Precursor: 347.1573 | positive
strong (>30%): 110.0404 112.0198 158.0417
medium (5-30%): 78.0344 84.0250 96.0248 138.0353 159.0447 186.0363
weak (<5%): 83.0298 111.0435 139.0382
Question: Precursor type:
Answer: [M+H]+
Question: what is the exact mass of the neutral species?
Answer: 346.1493
Question: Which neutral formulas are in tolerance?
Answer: C19H20F2N2O2 (+2.1 ppm), C14H18F4N6 (-8.3 ppm), C25H18N2 (+8.7 ppm); 67 CHNOPSFCl formulas within 10 ppm
Question: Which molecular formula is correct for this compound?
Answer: C19H20F2N2O2
Question: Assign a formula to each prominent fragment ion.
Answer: 186.0363 C8H6F2NO2+, 158.0417 C7H6F2NO+, 138.0353 C7H5FNO+, 110.0404 C6H5FN+, 78.0344 C5H4N+
Question: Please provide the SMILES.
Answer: CC1(C)CCN(C(=O)c2ncccc2OCC(F)F)c2ccccc21
Question: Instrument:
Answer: Bruker timsTOF Pro 2
Question: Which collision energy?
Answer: 40 eV
Question: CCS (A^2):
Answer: 174.1
